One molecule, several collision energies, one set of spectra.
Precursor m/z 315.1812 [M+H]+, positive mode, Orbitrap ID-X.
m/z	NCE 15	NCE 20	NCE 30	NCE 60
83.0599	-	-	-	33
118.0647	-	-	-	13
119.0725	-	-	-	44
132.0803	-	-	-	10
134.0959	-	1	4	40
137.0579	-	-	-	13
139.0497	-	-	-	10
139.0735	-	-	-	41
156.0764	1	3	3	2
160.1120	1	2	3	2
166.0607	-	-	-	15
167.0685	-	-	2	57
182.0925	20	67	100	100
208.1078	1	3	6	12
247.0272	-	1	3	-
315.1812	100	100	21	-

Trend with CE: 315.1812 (C17H23N4O2+) dominant early, 182.0925 (C8H12N3O2+) dominant late.
{"formula": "C17H22N4O2", "smiles": "COc1cc(OC)nc(N2CCN(c3cccc(C)c3)CC2)n1"}
